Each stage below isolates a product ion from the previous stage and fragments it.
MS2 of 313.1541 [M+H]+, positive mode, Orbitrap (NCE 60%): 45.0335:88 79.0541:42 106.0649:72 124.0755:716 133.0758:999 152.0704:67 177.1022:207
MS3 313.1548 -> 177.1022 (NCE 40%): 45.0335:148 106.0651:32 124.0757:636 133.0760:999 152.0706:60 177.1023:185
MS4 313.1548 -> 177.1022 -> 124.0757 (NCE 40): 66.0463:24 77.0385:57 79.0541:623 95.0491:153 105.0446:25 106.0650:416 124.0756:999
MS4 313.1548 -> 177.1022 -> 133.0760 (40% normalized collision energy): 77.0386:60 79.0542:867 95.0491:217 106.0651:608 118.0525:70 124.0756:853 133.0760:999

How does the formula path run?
C18H21N2O3+ -(C8H8O2)-> C10H13N2O+ -(C3H3N)-> C7H10NO+
C18H21N2O3+ -(C8H8O2)-> C10H13N2O+ -(C2H4O)-> C8H9N2+
formula	C18H20N2O3
smiles	COc1ccc2c(c1)OCCN(C(=O)c1ncc(C)cc1C)C2
